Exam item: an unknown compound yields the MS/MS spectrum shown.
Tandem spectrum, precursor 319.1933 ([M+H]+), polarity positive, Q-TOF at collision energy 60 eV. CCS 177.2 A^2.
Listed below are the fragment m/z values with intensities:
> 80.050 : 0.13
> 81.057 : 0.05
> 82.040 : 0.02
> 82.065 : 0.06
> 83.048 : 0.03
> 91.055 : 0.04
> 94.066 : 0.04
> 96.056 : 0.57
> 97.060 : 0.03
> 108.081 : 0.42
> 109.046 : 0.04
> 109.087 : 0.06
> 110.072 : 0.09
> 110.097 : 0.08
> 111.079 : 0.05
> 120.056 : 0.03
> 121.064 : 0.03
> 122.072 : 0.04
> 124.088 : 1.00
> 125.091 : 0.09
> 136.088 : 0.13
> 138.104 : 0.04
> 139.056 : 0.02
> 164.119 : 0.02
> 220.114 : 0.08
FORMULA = C17H23FN4O
GROUPS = tertiary amine, benzene ring, piperidine, aryl fluoride
SMILES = CCn1cnnc1C1CCN(CCOc2ccc(F)cc2)CC1
